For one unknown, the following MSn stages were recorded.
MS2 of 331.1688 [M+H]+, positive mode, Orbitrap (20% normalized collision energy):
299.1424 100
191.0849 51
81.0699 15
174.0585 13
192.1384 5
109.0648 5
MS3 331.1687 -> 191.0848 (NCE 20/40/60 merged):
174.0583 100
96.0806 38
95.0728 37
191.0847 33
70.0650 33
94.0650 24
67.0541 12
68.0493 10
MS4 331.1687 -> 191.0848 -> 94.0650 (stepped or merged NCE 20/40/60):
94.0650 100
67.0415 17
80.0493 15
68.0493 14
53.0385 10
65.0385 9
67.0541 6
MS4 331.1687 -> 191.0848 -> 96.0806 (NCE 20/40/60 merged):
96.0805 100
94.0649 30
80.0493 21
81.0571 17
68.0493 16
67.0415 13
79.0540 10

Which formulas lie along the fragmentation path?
C15H27N2O4S+ -(C8H12O2)-> C7H15N2O2S+ -(CH7NO2S)-> C6H8N+
C15H27N2O4S+ -(C8H12O2)-> C7H15N2O2S+ -(CH5NO2S)-> C6H10N+
Which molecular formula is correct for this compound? C15H26N2O4S. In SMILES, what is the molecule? N(CC1(OC)CCN(S(C)(=O)=O)CC1)C(=O)C1CC=CCC1.
